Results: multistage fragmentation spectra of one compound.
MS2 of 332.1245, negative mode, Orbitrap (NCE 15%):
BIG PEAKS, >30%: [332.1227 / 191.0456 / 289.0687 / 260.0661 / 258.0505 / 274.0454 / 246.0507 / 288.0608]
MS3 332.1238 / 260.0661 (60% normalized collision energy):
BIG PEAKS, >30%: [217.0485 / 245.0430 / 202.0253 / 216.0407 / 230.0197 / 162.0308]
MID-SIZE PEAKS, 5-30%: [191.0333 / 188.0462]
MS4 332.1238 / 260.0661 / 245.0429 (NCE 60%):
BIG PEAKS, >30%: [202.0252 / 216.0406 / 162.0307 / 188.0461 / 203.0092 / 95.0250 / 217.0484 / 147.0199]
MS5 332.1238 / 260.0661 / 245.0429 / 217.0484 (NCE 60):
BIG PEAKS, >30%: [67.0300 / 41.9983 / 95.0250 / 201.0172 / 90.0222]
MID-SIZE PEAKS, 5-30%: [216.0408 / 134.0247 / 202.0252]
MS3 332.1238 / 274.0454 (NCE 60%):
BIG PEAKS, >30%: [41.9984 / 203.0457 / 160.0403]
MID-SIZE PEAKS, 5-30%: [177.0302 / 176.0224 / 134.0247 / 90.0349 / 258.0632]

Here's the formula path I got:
C16H18N3O5-, minus C4H8O gives C12H10N3O4-, minus CH3 gives C11H7N3O4-, minus CO gives C10H7N3O3-
C16H18N3O5-, minus C4H10 gives C12H8N3O5-
- Which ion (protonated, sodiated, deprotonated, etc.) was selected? [M-H]-
- Anyone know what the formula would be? C16H19N3O5
- Molecule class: Pyrimidines and pyrimidine derivatives
- Which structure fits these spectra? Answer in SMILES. c12nc3c(c(=O)n1C(C)C(=O)NC2(O)C(C)C)C=C(OC)C=CO3
